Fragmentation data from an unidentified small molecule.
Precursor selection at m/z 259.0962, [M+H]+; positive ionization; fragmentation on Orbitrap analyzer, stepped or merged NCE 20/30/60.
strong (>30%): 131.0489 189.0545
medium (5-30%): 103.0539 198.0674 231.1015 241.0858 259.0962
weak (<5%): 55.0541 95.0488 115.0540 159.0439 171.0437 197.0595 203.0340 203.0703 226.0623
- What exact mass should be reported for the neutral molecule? 258.0892
- Peak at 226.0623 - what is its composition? C14H10O3+
- Elemental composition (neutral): C15H14O4
- In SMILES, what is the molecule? C=C(C)C(=O)Cc1c(OC)ccc2ccc(=O)oc12
- Title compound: Murrayone
- Family-level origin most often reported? Rutaceae
